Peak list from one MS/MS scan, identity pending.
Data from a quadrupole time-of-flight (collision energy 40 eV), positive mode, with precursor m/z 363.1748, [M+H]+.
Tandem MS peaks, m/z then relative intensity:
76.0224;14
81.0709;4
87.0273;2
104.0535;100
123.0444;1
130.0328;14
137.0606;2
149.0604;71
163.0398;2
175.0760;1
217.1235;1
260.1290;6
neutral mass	362.1664
formula	C19H26N2O3S
rdbe	8
groups	urea; thioether; benzene ring
smiles	O=C(NCC1(c2ccc3c(c2)OCCO3)CCCC1)N1CCSCC1
